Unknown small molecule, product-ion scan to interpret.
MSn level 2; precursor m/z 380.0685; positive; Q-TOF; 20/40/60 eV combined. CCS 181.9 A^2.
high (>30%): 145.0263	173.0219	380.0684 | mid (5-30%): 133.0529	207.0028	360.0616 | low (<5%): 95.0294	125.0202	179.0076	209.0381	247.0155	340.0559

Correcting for [M+H]+, the parent compound comes out at 380.0685 - 1.0073 = 379.0612 Da.
formula_candidates=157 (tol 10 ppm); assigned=C17H12F3N3O2S; error=+2.6 ppm; rdbe=12
Top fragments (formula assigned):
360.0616 C17H12F2N3O2S+, loss of hydrogen fluoride (FH)
340.0559 C17H11FN3O2S+, loss of F2H2
173.0219 C8H4F3O+, loss of C9H9N3OS
145.0263 C7H4F3+, loss of C10H9N3O2S
The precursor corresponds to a C17H12F3N3O2S species with structure COc1ccc(-c2nsc(NC(=O)c3ccccc3C(F)(F)F)n2)cc1.
